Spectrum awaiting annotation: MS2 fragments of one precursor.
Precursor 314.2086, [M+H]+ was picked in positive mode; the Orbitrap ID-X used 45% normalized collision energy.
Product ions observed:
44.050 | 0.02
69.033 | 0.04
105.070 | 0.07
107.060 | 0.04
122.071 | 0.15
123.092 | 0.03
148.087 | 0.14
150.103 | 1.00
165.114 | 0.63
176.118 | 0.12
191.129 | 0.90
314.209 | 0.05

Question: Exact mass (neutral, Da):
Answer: 313.2015
Question: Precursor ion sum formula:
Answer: C16H24N7+
Question: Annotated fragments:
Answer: 191.129 C10H15N4+, 176.118 C10H14N3+, 165.114 C8H13N4+, 150.103 C8H12N3+, 148.087 C8H10N3+, 122.071 C6H8N3+, 107.060 C6H7N2+
Question: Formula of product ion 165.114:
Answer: C8H13N4+
Question: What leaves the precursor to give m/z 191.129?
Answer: C6H9N3
Question: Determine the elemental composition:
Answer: C16H23N7
Question: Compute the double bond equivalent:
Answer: 9
Question: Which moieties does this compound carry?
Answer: aniline nitrogen; piperazine; pyrimidine
Question: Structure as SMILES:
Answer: Cc1cc(N2CCN(c3ccc(N(C)C)nn3)CC2)nc(C)n1
